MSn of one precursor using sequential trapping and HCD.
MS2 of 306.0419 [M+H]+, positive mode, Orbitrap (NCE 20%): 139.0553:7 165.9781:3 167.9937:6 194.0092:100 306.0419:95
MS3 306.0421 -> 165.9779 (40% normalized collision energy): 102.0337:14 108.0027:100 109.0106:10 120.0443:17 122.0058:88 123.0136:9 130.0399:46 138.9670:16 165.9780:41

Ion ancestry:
C15H13FNOS2+ -(C8H9FO)-> C7H4NS2+
1. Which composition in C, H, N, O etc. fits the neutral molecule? C15H12FNOS2
2. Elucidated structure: Fc1ccccc1OCCSc1nc2ccccc2s1
